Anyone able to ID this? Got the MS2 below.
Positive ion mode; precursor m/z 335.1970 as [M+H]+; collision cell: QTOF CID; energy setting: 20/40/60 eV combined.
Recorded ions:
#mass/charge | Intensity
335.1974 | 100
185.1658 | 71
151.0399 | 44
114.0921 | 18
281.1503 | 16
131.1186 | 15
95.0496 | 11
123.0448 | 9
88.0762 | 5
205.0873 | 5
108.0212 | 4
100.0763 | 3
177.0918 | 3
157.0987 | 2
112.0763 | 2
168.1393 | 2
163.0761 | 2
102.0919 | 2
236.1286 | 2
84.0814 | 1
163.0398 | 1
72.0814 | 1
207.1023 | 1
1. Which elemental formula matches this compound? C18H26N2O4
2. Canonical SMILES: C1CC1CN(CC1CN(C)CCO1)C(=O)c1cc(OC)ccc1O
3. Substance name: N-(cyclopropylmethyl)-2-hydroxy-5-methoxy-N-[(4-methylmorpholin-2-yl)methyl]benzamide
